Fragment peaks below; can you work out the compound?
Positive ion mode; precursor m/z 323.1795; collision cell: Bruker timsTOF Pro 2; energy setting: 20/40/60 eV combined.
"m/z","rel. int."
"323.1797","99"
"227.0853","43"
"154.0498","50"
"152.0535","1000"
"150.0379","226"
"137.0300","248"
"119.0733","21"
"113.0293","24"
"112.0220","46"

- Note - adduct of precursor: [M+H]+
- What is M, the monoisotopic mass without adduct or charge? 322.1715
- What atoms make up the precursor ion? C17H27N2O2S+
- Note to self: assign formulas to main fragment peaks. 152.0535 C8H10NS+, 150.0379 C8H8NS+, 137.0300 C7H7NS+
- Composition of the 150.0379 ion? C8H8NS+
- Identify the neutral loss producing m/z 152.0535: C9H17NO2
- Composition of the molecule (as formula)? C17H26N2O2S
- Equivalents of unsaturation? 6
- Detected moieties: amide, thiazole
- Putative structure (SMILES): Cc1csc(C(NC(=O)COC2CCCC(C)C2)C2CC2)n1
